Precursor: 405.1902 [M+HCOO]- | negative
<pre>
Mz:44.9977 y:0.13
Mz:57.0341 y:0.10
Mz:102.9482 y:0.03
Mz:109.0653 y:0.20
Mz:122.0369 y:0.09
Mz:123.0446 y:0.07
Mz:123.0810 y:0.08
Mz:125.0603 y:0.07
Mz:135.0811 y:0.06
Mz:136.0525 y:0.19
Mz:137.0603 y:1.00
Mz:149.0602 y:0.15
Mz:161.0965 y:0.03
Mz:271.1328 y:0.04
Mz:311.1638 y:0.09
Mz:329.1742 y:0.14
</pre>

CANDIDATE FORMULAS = C19H27F3O3 (+2.1 ppm), C17H29F5S (+2.7 ppm), C19H30F2O2S (-4.1 ppm), C21H28O5 (-4.7 ppm); 27 CHNOPSFCl formulas within 5 ppm
FORMULA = C21H28O5
PRECURSOR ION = C22H29O7-
RDBE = 8
CLASS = Lipids and lipid-like molecules > Steroids and steroid derivatives > Hydroxysteroids
GROUPS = ketone; alcohol; steroid-type tetracycle
SMILES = CC12CCC(=O)C=C1CCC1C2C(=O)CC2(C)C1CCC2(O)C(=O)CO
NAME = cortisone
MAIN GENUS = Homo
INSTRUMENT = Orbitrap ID-X
COLLISION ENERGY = NCE 60%
